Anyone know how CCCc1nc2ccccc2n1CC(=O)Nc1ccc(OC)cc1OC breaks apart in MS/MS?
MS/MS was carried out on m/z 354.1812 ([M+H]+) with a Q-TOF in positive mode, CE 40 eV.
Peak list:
HIGH: 146.0845 [C9H10N2+] 161.1082 [C10H13N2+] 163.0636 [C9H9NO2+] 173.1081 [C11H13N2+] 201.1031 [C12H13N2O+] 354.1816 [C20H24N3O3+] | MID: 148.0402 [C8H6NO2+] 151.0635 [C8H9NO2+] 159.0924 [C10H11N2+] 162.0558 [C9H8NO2+] 166.0870 [C9H12NO2+] 179.0586
Collision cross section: 187.8
